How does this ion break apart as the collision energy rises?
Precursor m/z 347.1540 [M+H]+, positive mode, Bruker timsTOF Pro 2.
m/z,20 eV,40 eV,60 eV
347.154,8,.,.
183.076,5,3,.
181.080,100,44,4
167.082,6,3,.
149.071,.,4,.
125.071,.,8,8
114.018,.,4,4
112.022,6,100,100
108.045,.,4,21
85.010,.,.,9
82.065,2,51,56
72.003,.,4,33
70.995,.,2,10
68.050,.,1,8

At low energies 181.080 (C9H13N2S+) dominates the spectrum; 112.022 (C5H6NS+) does so at high energies.
fragments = 181.080 C9H13N2S+; 112.022 C5H6NS+; 108.045 C6H6NO+; 82.065 C5H8N+
formula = C17H22N4O2S
smiles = CC(=O)NCc1cc(OC2CCN(Cc3nc(C)cs3)C2)ccn1
